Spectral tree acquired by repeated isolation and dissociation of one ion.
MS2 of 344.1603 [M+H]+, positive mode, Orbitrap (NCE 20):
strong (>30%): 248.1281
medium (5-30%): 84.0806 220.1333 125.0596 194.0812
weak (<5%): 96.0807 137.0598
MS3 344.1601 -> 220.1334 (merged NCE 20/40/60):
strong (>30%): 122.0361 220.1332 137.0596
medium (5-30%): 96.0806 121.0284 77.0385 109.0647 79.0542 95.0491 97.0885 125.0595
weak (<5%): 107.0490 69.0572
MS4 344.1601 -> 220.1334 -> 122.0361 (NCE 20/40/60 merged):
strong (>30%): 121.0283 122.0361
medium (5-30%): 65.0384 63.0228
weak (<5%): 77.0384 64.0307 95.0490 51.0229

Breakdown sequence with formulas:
C18H22N3O4+ -(C5H4N2O2)-> C13H18NO2+ -(C6H12N)-> C7H6O2+
Formula: C18H21N3O4
Smiles: c1cccc(OCC(=O)N2CCCC(Oc3ncccn3)C2)c1OC
